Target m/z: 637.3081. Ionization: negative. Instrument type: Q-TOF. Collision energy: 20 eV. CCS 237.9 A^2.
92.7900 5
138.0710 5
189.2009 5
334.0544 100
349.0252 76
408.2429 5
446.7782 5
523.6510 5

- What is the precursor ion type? [2M-H]-
- Neutral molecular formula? C18H22FNO3
- Interpreted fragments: 138.0710 C8H9FN-
- Tentative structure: O=C(O)CCC1CCCCN1C(=O)C1CC1c1ccc(F)cc1
